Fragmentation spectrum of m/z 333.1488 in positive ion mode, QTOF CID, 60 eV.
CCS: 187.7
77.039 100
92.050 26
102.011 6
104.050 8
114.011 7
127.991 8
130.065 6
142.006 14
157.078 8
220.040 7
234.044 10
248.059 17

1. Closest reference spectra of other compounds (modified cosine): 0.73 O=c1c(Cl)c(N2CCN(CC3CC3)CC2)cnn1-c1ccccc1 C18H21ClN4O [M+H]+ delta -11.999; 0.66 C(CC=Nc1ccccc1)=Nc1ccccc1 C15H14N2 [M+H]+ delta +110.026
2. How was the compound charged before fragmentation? [M+H]+
3. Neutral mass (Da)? 332.1404
4. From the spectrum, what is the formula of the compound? C17H21ClN4O
5. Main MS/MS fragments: 248.059 C12H11ClN3O+; 234.044 C11H9ClN3O+; 92.050 C6H6N+; 77.039 C6H5+
6. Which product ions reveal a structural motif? 77.039 = phenyl
7. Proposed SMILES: CCCN1CCN(c2cnn(-c3ccccc3)c(=O)c2Cl)CC1
